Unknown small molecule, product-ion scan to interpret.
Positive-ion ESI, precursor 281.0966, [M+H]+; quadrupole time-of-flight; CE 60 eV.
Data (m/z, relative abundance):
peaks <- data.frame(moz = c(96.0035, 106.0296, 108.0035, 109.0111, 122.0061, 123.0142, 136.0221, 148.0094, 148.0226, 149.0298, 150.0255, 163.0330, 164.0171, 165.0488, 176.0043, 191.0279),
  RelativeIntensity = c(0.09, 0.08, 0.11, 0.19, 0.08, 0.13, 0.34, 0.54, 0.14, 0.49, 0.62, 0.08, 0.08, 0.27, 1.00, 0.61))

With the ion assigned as [M+H]+, the free molecule has mass 281.0966 - 1.0073 = 280.0893.
We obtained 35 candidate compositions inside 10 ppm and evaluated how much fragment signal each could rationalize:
C13H16N2O3S +4.1 ppm, 100%
C12H18ClFO4 +5.6 ppm, 64%
C6H16F3N4O3P -6.7 ppm, 64%
C7H17N6O2PS +7.8 ppm, 100%
C8H14F2N6OS -8.8 ppm, 94%
Parsimony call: C13H16N2O3S (+4.1 ppm, RDBE 7) beats C7H17N6O2PS, which covers the fragments equally but needs more heteroatom kinds.
Identify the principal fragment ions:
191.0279 C9H7N2OS+, loss of C4H10O2
176.0043 C8H4N2OS+, loss of C5H13O2
165.0488 C8H9N2S+, loss of C5H8O3
150.0255 C7H6N2S+, loss of C6H11O3
148.0094 C7H4N2S+, loss of C6H13O3
Fragment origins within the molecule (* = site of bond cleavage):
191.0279 *C(=O)N=c1sc2ccccc2n1C
176.0043 *C(=O)N=c1sc2ccccc2n1*
165.0488 *N=c1sc2ccccc2n1C
150.0255 *N=c1sc2ccccc2n1*
Our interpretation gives 2,3-dihydroxy-3-methyl-N-(3-methyl-2,3-dihydro-1,3-benzothiazol-2-ylidene)butanamide (C13H16N2O3S): OC(C)(C)C(O)C(=O)N=c1sc2ccccc2n1C
